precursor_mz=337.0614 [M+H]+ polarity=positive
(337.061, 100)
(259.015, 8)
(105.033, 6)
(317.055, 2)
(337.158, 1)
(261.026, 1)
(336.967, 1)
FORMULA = C16H11F3N2OS
NAME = [3-amino-4-methyl-6-(trifluoromethyl)thieno[2,3-b]pyridin-2-yl](phenyl)methanone
SMILES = Cc1cc(C(F)(F)F)nc2sc(C(=O)c3ccccc3)c(N)c12
INSTRUMENT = Orbitrap ID-X
COLLISION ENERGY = NCE 20
